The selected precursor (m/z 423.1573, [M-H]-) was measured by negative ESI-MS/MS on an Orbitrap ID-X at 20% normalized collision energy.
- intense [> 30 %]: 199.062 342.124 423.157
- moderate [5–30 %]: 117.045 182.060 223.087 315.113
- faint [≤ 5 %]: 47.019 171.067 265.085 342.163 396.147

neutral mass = 424.1648
precursor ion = C24H19N6O2-
fragments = 223.087 C14H11N2O-, 199.062 C10H7N4O-, 117.045 C7H5N2-
formula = C24H20N6O2
rdbe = 18
groups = amide; benzene ring; pyridine
smiles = Cc1ccc(-c2cc(C(=O)NCc3nncn3-c3ccccc3)c3c(C)noc3n2)cc1
